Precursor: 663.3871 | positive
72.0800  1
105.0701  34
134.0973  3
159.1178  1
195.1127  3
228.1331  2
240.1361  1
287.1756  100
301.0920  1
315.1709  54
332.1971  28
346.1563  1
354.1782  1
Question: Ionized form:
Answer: [2M+H]+
Question: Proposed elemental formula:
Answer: C18H25N3O3
Question: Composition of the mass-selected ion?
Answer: C36H51N6O6+
Question: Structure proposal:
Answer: Cc1ccc(CN2CC(C(=O)NC(C(N)=O)C(C)C)CC2=O)cc1
Question: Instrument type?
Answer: Bruker timsTOF Pro 2
Question: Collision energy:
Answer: 40 eV
Question: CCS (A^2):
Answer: 257.4
